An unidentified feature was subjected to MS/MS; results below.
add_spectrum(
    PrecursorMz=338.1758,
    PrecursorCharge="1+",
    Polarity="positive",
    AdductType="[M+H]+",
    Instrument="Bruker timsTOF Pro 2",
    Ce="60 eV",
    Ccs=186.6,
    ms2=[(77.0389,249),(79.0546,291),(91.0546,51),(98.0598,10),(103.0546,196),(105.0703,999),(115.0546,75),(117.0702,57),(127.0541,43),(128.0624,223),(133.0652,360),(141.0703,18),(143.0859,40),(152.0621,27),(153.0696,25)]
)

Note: [M+H]+ assumed; M = 338.1758 - 1.0073 = 337.1685 Da.
36 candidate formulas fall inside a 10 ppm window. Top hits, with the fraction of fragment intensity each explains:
C14H23N7OS +0.1 ppm, 100%
C21H23NO3 +2.2 ppm, 100%
C15H24N5O2P +5.2 ppm, 100%
C14H20FN7O2 +6.7 ppm, 100%
C16H21F2N5O -8.6 ppm, 100%
Result: C21H23NO3 (+2.2 ppm, RDBE 11). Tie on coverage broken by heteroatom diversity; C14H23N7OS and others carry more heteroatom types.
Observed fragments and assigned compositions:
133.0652 C9H9O+, loss of C12H15NO2
128.0624 C10H8+, loss of C11H16NO3
105.0703 C8H9+, loss of C13H15NO3
79.0546 C6H7+, loss of C15H17NO3
77.0389 C6H5+, loss of C15H19NO3; phenyl
Portions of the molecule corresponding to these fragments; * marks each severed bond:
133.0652 *C(=O)c1ccc(C)c(C)c1
105.0703 *c1ccc(C)c(C)c1
79.0546 *c1ccccc1*
77.0389 *c1ccccc1*
Structure: Cc1ccc(C(=O)N2CCC(c3ccccc3C(=O)O)CC2)cc1C (C21H23NO3).
